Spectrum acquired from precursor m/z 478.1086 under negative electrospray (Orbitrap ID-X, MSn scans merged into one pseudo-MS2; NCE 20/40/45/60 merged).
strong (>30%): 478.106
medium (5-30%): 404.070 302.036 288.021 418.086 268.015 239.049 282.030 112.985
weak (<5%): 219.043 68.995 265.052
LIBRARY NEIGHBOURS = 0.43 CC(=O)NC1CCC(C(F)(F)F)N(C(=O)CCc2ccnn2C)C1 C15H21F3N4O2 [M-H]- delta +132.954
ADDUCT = [M-H]-
FORMULA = C24H19ClFN5O3
PRECURSOR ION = C24H18ClFN5O3-
FRAGMENTS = 418.086 C22H14ClFN5O-; 404.070 C24H11ClN5-
RDBE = 17
GROUPS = alcohol; nitrile; benzene ring; pyridine; aryl fluoride; aryl chloride
SMILES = N#Cc1ccc(Cn2nc(-c3cc(Cl)c(NCC(O)CO)nc3F)c3ccccc3c2=O)cc1
NAME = HBV-IN-4
